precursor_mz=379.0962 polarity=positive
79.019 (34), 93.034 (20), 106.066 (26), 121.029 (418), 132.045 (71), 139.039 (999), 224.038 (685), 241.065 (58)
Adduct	[M+H]+
Formula	C17H18N2O6S
Fragments	241.065 C10H13N2O3S+, 224.038 C10H10NO3S+, 139.039 C7H7O3+, 132.045 C8H6NO+, 121.029 C7H5O2+
Smiles	Cc1oc(CNC(=O)c2ccc(N3CCCS3(=O)=O)cc2)cc1C(=O)O
Name	5-({[4-(1,1-dioxo-1lambda6,2-thiazolidin-2-yl)phenyl]formamido}methyl)-2-methylfuran-3-carboxylic acid
Instrument	Bruker timsTOF Pro 2
Collision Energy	40 eV
Ccs	197.8
